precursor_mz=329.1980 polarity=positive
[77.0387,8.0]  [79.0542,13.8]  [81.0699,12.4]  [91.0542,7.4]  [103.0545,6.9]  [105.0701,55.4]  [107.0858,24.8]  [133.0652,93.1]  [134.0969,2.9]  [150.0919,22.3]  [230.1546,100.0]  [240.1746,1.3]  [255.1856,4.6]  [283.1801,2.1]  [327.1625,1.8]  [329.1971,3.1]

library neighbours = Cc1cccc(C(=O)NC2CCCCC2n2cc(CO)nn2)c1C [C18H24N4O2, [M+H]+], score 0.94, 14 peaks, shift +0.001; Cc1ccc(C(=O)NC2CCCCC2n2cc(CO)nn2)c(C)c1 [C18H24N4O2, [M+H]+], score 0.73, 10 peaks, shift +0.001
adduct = [M+H]+
candidate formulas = C15H25FN4O3 (-1.1 ppm), C18H24N4O2 (+2.4 ppm), C10H28N6O4S (+4.4 ppm), C13H25ClN8 (+5.0 ppm), C16H23F3N4 (+9.9 ppm); 30 CHNOPSFCl formulas within 10 ppm
formula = C18H24N4O2
groups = amide, alcohol, benzene ring
smiles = Cc1ccc(C)c(C(=O)NC2CCCCC2n2cc(CO)nn2)c1
instrument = Bruker timsTOF Pro 2
collision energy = 20/40/60 eV combined
ccs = 182.9
